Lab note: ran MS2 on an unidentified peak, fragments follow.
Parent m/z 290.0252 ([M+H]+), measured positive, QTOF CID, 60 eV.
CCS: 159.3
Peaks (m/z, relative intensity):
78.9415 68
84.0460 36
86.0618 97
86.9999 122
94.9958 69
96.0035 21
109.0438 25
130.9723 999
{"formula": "C11H12ClNO4S", "smiles": "O=C(O)C1CN(C(=O)Cc2ccc(Cl)s2)CCO1"}
